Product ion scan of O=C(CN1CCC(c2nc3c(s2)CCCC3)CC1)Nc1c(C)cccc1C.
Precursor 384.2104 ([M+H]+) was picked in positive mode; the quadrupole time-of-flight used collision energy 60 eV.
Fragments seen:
ProductMz, Intensity
194.082, 0.06
192.085, 1.00
177.062, 0.09
164.054, 0.16
140.054, 0.12
96.082, 0.92
94.066, 0.07
81.058, 0.04
